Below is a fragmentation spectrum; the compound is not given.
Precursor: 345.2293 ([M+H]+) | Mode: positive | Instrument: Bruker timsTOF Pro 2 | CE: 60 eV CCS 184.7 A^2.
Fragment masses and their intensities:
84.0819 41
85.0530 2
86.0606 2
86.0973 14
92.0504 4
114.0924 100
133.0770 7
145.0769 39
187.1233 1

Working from [M+H]+: M = 345.2293 - 1.0073 = 344.2220 Da.
Searched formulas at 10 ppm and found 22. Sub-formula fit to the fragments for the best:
C16H29FN4O3 -1.0 ppm, 99%
C19H28N4O2 +2.3 ppm, 100%
C17H33N2O3P -2.5 ppm, 99%
C12H25FN10O +6.8 ppm, 99%
Top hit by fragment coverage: C19H28N4O2 [+2.3 ppm, RDBE 8]
Main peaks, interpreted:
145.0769 C9H9N2+, loss of C10H20N2O2
133.0770 C8H9N2+, loss of C11H20N2O2
114.0924 C6H12NO+, loss of C13H17N3O
92.0504 C6H6N+, loss of C13H23N3O2
86.0973 C5H12N+, loss of C14H17N3O2
84.0819 C5H10N+, loss of C14H19N3O2
Observed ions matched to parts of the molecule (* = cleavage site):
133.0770 *Cc1nc2ccccc2n1*
114.0924 *C1COCCN1CC
Matched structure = 4-ethyl-N-{2-[1-(propan-2-yl)-1H-1,3-benzodiazol-2-yl]ethyl}morpholine-3-carboxamide, C19H28N4O2, CCN1CCOCC1C(=O)NCCc1nc2ccccc2n1C(C)C
